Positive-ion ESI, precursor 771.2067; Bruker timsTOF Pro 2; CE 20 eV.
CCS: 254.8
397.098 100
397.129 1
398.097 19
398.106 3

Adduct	[2M+Na]+
Formula	C19H16F2N2O4
